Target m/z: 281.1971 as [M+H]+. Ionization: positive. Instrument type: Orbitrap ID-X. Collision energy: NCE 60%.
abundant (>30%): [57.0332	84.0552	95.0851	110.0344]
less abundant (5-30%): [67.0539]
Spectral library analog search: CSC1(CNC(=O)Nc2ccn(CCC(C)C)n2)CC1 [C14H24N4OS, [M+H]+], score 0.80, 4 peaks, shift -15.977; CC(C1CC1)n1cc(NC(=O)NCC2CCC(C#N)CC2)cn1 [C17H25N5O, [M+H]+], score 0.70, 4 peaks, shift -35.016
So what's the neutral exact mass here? 280.1899
Neutral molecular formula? C14H24N4O2
Fragmentation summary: 110.0344 C4H4N3O+; 84.0552 C3H6N3+; 57.0332 C3H5O+
Structure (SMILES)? c1(NC(=O)NC(C)C2CCCCO2)ccn(C(C)C)n1
